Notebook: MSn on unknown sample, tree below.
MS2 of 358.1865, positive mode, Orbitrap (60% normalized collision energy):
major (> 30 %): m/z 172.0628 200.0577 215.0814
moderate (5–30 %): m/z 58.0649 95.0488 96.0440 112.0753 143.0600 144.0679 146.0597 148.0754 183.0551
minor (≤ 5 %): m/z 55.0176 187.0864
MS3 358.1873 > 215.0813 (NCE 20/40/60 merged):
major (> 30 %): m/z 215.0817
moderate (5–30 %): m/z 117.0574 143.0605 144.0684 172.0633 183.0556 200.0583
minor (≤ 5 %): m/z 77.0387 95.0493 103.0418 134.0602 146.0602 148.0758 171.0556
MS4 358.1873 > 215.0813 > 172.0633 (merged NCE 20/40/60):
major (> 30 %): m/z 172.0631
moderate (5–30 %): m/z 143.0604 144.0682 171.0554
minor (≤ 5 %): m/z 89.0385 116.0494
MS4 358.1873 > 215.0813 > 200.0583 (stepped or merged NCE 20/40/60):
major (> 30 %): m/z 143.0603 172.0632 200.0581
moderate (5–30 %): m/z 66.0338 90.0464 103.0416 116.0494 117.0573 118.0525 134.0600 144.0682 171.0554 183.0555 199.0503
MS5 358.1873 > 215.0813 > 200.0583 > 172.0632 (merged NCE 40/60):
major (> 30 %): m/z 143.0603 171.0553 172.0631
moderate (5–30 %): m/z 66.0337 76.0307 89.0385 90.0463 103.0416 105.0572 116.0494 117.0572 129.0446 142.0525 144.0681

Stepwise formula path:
C18H24N5O3+ -(C6H13N3O)-> C12H11N2O2+ -(C2H3O)-> C10H8N2O+
C18H24N5O3+ -(C6H13N3O)-> C12H11N2O2+ -(CH3)-> C11H8N2O2+ -(CO)-> C10H8N2O+
By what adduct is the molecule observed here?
[M+H]+
Deduce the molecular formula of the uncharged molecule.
C18H23N5O3
Inferred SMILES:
COc1ccccc1-n1ncc(C(=O)N2CCN(CC(N)=O)CC2)c1C
